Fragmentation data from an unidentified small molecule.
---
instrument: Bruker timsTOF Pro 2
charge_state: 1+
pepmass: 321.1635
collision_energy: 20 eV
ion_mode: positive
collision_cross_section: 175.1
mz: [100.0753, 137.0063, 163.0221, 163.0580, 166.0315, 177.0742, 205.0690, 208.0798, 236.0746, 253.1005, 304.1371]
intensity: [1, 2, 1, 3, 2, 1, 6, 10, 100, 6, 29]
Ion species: [M+H]+
Neutral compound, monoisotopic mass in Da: 320.1558
What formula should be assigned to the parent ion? C17H25N2O2S+
Identify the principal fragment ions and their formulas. 304.1371 C17H22NO2S+, 253.1005 C12H17N2O2S+, 236.0746 C12H14NO2S+, 208.0798 C11H14NOS+, 205.0690 C12H13OS+, 163.0580 C10H11S+
Label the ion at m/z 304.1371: C17H22NO2S+
Losses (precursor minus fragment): H3N (ammonia) to 304.1371, C5H8 (isoprene (C5H8)) to 253.1005
State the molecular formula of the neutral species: C17H24N2O2S
Index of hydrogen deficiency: 7
Identify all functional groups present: amide; thioether; benzene ring; prenyl
Connectivity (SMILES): CC(C)=CCSc1ccccc1C(=O)NCC(C)(C)C(N)=O
